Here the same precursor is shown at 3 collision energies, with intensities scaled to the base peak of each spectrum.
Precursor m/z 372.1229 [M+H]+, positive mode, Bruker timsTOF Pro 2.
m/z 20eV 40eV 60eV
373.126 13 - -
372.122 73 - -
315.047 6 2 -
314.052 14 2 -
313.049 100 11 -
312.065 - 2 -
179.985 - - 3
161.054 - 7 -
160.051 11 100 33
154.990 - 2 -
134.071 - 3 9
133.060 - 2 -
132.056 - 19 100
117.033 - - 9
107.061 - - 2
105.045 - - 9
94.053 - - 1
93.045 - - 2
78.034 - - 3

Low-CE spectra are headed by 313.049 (C15H10ClN4O2+); high-CE spectra are headed by 132.056 (C7H6N3+).
Formula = C18H18ClN5O2
Smiles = CCCNC(=O)c1ccc(NC(=O)c2cncc3ncn(C)c23)cc1Cl
Name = N-[3-chloro-4-(propylcarbamoyl)phenyl]-1-methyl-1H-imidazo[4,5-c]pyridine-7-carboxamide
